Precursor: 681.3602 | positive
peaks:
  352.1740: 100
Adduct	[2M+Na]+
Neutral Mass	329.1852
Formula	C17H23N5O2
Instrument	Bruker timsTOF Pro 2
Collision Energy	20 eV
Ccs	258.1
